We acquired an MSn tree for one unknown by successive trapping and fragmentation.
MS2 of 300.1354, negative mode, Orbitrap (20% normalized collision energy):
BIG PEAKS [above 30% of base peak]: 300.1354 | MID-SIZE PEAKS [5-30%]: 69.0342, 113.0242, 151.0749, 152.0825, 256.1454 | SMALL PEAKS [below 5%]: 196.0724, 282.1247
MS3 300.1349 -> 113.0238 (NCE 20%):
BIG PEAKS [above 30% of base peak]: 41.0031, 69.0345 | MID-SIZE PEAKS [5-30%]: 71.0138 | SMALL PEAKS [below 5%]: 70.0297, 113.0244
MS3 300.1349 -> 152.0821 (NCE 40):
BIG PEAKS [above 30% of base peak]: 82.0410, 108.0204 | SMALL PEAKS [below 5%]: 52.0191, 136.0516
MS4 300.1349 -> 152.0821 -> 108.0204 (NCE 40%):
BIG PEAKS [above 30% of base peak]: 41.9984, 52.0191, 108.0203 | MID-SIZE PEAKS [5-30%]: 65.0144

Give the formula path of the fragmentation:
C16H18N3O3- -(C11H13N3)-> C5H5O3-
C16H18N3O3- -(C9H8O2)-> C7H10N3O- -(C3H8)-> C4H2N3O-
How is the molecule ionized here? [M-H]-. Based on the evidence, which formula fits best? C16H19N3O3. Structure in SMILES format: Cc1ccccc1Cn1ccc(NC(=O)CCCC(=O)O)n1. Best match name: 5-{[1-(2-methylbenzyl)-1H-pyrazol-3-yl]amino}-5-oxopentanoic acid.
